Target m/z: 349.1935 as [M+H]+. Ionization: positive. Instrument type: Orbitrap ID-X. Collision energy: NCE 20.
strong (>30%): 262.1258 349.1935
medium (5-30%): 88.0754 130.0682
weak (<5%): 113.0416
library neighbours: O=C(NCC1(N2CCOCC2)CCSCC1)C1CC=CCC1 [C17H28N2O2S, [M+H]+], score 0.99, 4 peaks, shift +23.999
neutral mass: 348.1871
candidate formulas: C16H26F2N2O4 (+0.5 ppm), C19H28N2O2S (-2.7 ppm), C17H27F3N2S (+4.4 ppm); 22 CHNOPSFCl formulas within 5 ppm
formula: C19H28N2O2S
neutral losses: C4H9NO (morpholine) to 262.1258
smiles: c1cc(C)cc(CC(=O)NCC2(N3CCOCC3)CCSCC2)c1
